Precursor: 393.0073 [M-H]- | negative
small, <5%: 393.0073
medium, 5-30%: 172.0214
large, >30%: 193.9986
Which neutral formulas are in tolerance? C16H6F4N4O2S (-0.5 ppm), C15H8ClF5N2O3 (+0.5 ppm), C18H7ClF4N2O2 (+3.4 ppm); 117 CHNOPSFCl formulas within 5 ppm
From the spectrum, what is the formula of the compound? C15H8ClF5N2O3
Which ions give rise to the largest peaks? 193.9986 C7H4ClF3N-; 172.0214 C7H4F2NO2-
What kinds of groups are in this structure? urea, benzene ring, trifluoromethyl, aryl chloride
Structure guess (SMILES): O=C(Nc1ccc2c(c1)OC(F)(F)O2)Nc1ccc(Cl)c(C(F)(F)F)c1
Instrument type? Orbitrap ID-X
Collision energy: NCE 20%
